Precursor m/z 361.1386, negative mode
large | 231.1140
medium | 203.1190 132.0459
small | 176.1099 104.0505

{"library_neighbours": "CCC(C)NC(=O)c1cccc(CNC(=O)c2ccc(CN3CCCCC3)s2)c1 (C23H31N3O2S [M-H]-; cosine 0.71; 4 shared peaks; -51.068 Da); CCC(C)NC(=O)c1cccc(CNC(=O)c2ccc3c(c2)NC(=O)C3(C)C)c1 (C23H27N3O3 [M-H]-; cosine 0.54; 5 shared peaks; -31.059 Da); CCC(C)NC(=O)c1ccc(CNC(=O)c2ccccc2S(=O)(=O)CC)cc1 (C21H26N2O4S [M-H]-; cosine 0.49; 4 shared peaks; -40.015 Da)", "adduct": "[M+HCOO]-", "candidate_formulas": "C15H19F3N2O2 (+1.7 ppm), C9H24N4O6S (-4.0 ppm), C17H26ClFS (-7.5 ppm); 42 CHNOPSFCl formulas within 10 ppm", "formula": "C15H19F3N2O2", "rdbe": "6", "name": "N-(butan-2-yl)-3-[(3,3,3-trifluoropropanamido)methyl]benzamide", "smiles": "C(=O)(NC(C)CC)c1cccc(CNC(=O)CC(F)(F)F)c1", "instrument": "Bruker timsTOF Pro 2", "collision_energy": "40 eV", "ccs": "180.7"}
